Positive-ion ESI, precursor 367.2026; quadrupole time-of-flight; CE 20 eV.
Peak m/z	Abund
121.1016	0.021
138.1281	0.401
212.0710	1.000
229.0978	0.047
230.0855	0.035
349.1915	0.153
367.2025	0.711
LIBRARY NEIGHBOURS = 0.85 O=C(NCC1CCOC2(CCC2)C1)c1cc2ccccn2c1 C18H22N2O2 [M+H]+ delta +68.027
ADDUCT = [M+H]+
FORMULA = C22H26N2O3
PRECURSOR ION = C22H27N2O3+
NEUTRAL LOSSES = H2O (water) to 349.1915
GROUPS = amide; alcohol; benzene ring; pyridine; piperidine
SMILES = O=C(c1cccc(OCc2cccnc2)c1)N1CCC(O)C2CCCCC21
